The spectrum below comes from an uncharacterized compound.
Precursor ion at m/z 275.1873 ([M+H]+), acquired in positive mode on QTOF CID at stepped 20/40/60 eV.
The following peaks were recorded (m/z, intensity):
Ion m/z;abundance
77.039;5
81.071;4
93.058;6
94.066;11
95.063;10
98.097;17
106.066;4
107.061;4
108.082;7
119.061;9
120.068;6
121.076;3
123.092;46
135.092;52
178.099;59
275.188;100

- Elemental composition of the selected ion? C15H23N4O+
- m/z 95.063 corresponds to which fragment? C5H7N2+
- Predicted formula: C15H22N4O
- Key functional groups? urea, pyrazole
- What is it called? 3-[(1R,5S)-bicyclo[3.1.0]hexan-6-yl]-1-[(4-cyclopropyl-1-methyl-1H-pyrazol-5-yl)methyl]urea
- Connectivity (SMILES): Cn1ncc(C2CC2)c1CNC(=O)NC1C2CCCC21
